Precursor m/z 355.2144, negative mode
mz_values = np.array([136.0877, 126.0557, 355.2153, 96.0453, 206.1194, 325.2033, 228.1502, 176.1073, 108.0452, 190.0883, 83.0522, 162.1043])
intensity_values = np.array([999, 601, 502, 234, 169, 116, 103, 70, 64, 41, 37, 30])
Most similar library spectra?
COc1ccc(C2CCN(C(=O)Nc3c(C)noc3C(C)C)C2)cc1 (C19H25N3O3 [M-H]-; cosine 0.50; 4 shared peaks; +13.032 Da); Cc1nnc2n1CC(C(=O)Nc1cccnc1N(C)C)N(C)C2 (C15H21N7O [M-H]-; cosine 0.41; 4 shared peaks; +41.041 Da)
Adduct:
[M-H]-
Q: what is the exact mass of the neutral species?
356.2212
Which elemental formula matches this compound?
C20H28N4O2
Determine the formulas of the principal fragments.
136.0877 C7H10N3-, 126.0557 C6H8NO2-, 96.0453 C5H6NO-
Give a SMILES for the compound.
CCc1nc(C)cc(N2CCC3(NC(=O)C4C5COCC54)CCCC23)n1
Which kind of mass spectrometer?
Bruker timsTOF Pro 2
CE:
40 eV
CCS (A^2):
200.0
